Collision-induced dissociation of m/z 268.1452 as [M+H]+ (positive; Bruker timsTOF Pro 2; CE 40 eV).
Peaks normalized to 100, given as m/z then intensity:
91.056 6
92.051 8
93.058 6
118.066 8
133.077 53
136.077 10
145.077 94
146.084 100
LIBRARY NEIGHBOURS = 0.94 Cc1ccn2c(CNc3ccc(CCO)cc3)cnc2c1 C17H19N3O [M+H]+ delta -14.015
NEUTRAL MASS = 267.1372
FORMULA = C16H17N3O
PRECURSOR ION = C16H18N3O+
FRAGMENTS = 146.084 C9H10N2+, 145.077 C9H9N2+, 133.077 C8H9N2+
GROUPS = alcohol; aniline nitrogen; benzene ring; pyridine; imidazole
SMILES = Cc1ccn2c(CNc3cccc(CO)c3)cnc2c1
